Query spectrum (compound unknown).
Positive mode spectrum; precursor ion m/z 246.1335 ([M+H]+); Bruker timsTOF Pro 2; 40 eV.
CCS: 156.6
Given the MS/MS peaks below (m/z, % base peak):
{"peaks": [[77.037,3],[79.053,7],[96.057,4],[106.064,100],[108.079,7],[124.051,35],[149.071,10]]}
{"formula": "C12H15N5O", "smiles": "Cc1cccnc1CNC(=O)Nc1ccnn1C"}
